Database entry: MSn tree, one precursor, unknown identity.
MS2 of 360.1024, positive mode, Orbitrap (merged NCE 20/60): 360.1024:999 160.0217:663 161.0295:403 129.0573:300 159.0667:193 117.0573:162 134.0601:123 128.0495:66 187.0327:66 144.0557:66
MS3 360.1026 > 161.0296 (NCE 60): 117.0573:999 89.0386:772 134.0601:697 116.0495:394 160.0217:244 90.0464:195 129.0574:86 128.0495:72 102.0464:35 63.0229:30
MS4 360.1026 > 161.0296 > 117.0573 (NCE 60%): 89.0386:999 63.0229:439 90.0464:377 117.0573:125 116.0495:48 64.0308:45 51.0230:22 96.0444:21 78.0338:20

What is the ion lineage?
C18H14N7S+ -(C9H7N6)-> C9H7NS+ -(CS)-> C8H7N+
- Ionization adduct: [M+H]+
- Assigned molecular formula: C18H13N7S
- Translate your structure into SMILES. Cn1cc(-c2ccc3nnc(Sc4ccc5ncccc5c4)n3n2)cn1
